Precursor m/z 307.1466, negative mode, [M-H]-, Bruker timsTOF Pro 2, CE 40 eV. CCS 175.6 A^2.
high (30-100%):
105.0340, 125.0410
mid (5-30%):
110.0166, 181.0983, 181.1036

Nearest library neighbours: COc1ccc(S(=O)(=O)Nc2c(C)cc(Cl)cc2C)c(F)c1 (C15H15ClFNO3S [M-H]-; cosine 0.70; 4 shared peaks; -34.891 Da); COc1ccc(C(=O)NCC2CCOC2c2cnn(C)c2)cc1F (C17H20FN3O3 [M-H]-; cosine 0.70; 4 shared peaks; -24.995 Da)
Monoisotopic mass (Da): 308.1536
Predicted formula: C16H21FN2O3
Major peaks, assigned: 181.0983 C9H13N2O2-; 125.0410 C7H6FO-; 105.0340 C7H5O-
Compound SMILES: COc1ccc(C(=O)NC2CCCCCC2C(N)=O)c(F)c1
